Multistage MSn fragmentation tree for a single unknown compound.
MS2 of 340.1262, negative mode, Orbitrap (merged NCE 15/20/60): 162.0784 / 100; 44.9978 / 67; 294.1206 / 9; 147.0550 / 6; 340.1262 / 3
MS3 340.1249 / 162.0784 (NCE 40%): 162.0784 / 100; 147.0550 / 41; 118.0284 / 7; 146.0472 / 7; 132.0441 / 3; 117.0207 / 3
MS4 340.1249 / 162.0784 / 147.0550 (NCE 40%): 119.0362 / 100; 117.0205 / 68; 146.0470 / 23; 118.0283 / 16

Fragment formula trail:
C13H18N5O6-, minus C6H10O6 gives C7H8N5-, minus CH3 gives C6H5N5-
How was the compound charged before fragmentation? [M+HCOO]-
Identify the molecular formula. C12H17N5O4
In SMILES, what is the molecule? CN(C)c1ncnc2c1ncn2C1OC(CO)C(O)C1O
Compound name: N6,N6-Dimethyladenosine
